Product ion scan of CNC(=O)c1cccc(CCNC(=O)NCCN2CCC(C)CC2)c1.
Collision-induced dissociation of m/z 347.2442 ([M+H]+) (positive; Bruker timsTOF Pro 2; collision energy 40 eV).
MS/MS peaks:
peaks = [
    (126.128,1000,"C8H16N+"),
    (131.049,238,"C9H7O+"),
    (143.155,205,"C8H19N2+"),
    (162.092,192,"C10H12NO+"),
    (169.134,488,"C9H17N2O+"),
    (205.097,185,"C11H13N2O2+"),
    (217.097,641,"C12H13N2O2+"),
    (248.139,575,"C13H18N3O2+")
]
